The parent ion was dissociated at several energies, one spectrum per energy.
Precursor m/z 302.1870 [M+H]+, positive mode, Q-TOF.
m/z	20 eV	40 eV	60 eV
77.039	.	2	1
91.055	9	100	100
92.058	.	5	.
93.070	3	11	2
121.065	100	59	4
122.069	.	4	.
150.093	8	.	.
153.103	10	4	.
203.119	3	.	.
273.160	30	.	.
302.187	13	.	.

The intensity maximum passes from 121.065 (C8H9O+) at low energy to 91.055 (C7H7+) at high energy.
Q: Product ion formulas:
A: 273.160 C16H21N2O2+, 121.065 C8H9O+, 93.070 C7H9+, 91.055 C7H7+
Q: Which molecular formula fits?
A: C17H23N3O2
Q: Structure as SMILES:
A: COc1ccccc1CNCC1CCOC1c1ccnn1C
